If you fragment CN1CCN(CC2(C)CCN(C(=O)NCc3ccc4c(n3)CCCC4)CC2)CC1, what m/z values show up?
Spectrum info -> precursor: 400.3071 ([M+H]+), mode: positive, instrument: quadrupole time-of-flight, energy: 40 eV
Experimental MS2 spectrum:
         Mass abundance (%)
---------------------------
      212.212             5
      189.103           100
      146.097            52
      112.112            24
